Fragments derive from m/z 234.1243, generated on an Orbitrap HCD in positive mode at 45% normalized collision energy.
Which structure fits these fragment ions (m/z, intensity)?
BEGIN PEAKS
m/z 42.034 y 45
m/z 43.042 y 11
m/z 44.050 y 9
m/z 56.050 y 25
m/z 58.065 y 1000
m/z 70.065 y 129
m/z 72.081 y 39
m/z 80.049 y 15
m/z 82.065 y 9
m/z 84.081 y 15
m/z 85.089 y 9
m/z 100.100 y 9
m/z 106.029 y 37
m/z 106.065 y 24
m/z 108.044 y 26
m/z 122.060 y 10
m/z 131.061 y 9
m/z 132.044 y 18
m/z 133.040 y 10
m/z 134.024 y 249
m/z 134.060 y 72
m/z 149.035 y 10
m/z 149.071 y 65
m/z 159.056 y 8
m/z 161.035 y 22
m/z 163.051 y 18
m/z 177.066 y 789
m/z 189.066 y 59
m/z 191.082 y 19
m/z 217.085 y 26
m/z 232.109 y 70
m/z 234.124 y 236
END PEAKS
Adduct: [M+H]+
Formula: C12H15N3O2
Smiles: CN1CCN(c2cccc3[nH]c(=O)oc23)CC1
Name: Pardoprunox
